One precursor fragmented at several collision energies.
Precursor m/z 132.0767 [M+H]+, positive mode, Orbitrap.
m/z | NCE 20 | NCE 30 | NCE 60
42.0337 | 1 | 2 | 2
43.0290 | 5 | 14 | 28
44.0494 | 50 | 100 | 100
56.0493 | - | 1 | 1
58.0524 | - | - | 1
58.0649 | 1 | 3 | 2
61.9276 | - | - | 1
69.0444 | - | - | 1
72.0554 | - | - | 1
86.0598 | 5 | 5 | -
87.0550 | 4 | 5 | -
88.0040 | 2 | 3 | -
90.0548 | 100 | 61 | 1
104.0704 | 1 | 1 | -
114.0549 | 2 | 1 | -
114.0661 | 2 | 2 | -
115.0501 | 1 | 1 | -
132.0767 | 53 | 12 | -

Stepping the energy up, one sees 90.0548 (C3H8NO2+) lose its lead to 44.0494 (C2H6N+).
formula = C4H9N3O2
class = Organic acids and derivatives > Carboxylic acids and derivatives > Amino acids, peptides, and analogues
np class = Amino acids and Peptides / Small peptides / Aminoacids
smiles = CN(CC(=O)O)C(=N)N
name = creatine
reported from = Homo sapiens, Mus musculus
